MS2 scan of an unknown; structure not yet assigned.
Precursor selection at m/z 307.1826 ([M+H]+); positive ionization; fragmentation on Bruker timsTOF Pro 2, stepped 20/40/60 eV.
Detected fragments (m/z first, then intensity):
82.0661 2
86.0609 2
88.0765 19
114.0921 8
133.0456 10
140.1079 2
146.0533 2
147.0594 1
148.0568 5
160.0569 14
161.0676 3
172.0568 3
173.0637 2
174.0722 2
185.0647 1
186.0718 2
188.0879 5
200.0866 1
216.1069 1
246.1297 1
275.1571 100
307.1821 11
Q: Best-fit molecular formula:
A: C17H23FN2O2
Q: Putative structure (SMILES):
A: C(C(OC)OC)N1CCC(c2c[nH]c3cc(F)ccc23)CC1
